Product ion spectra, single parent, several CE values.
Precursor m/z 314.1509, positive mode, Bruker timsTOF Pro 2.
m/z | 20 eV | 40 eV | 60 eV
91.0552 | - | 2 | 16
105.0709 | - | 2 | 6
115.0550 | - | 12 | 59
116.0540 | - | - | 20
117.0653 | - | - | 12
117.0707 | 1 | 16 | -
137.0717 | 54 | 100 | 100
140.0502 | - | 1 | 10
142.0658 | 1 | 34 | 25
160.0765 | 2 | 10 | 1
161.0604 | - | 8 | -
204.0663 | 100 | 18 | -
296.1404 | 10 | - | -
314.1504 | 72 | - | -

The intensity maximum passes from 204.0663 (C11H10NO3+) at low energy to 137.0717 (C7H9N2O+) at high energy.
Adduct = [M+H]+
Fragments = 296.1404 C17H18N3O2+, 204.0663 C11H10NO3+, 160.0765 C10H10NO+, 142.0658 C10H8N+, 137.0717 C7H9N2O+, 117.0707 C9H9+, 115.0550 C9H7+, 91.0552 C7H7+
Formula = C17H19N3O3
Smiles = Cc1nn(C)c(C)c1C(=O)N1CCc2cccc(C(=O)O)c2C1
